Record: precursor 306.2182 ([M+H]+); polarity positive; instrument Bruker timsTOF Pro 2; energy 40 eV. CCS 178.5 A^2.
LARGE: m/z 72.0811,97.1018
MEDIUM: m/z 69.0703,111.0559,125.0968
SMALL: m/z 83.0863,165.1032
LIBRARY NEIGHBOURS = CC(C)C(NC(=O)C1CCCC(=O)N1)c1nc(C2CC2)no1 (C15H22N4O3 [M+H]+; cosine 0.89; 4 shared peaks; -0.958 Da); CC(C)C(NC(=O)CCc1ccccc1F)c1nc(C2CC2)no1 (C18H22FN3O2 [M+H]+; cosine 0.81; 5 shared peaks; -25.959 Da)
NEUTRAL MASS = 305.2103
CANDIDATE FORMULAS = C14H28FN3O3 (-1.8 ppm), C17H27N3O2 (+2.0 ppm), C15H32NO3P (-3.5 ppm), C12H28ClN7 (+4.8 ppm); 10 CHNOPSFCl formulas within 10 ppm
FORMULA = C17H27N3O2
FRAGMENTS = 125.0968 C8H13O+, 111.0559 C5H7N2O+, 97.1018 C7H13+, 83.0863 C6H11+, 72.0811 C4H10N+, 69.0703 C5H9+
NAME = 2-cyclohexyl-N-[1-(3-cyclopropyl-1,2,4-oxadiazol-5-yl)-2-methylpropyl]acetamide
SMILES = CC(C)C(NC(=O)CC1CCCCC1)c1nc(C2CC2)no1
